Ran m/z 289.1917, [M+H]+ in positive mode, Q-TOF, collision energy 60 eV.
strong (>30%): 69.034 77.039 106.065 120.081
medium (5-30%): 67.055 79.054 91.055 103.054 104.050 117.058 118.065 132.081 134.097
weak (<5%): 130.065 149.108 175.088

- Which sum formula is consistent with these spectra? C17H24N2O2
- Structure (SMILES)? O=C(CC1CCOC1)N1CCCN(c2ccccc2)CC1
- Name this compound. 2-(oxolan-3-yl)-1-(4-phenyl-1,4-diazepan-1-yl)ethan-1-one
